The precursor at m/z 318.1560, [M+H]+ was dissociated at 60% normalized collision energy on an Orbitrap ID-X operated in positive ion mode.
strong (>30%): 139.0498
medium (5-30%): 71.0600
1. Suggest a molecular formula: C15H19N5O3
2. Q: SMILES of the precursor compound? COc1nn(C)cc1C(=O)N1CCCC(Oc2ccncn2)C1
